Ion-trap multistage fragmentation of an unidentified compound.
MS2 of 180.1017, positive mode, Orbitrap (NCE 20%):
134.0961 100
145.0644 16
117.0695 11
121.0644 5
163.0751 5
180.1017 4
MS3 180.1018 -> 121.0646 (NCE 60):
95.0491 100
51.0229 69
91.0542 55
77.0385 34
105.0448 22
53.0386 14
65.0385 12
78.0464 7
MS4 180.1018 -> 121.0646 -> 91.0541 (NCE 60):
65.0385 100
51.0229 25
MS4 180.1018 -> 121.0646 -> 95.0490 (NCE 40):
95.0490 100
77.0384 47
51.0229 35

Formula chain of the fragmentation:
C10H14NO2+ -(C2H5NO)-> C8H9O+ -(CH2O)-> C7H7+
C10H14NO2+ -(C2H5NO)-> C8H9O+ -(C2H2)-> C6H7O+
By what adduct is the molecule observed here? [M+H]+. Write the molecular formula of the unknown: C10H13NO2. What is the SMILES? c1ccc(CC(N)C(=O)O)c(C)c1.
